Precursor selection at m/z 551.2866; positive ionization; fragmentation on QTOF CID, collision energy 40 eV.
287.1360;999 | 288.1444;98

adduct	[2M+Na]+
neutral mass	264.1474
formula	C14H20N2O3
